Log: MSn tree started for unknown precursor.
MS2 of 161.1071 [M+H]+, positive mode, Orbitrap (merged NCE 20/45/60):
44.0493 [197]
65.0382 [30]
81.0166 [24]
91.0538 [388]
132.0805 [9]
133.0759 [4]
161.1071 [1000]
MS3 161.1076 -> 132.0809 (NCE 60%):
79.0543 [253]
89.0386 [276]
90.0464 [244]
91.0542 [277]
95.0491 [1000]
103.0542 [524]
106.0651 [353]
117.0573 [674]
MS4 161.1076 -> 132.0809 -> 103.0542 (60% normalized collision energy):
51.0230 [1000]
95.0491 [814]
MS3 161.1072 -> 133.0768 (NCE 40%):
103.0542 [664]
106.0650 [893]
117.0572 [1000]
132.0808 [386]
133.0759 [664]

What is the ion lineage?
C10H13N2+ -(CH3N)-> C9H10N+ -(CH3N)-> C8H7+
C10H13N2+ -(C2H4)-> C8H9N2+
Which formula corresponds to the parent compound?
C10H12N2
Please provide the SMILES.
c1ccc(CC2=NCCN2)cc1
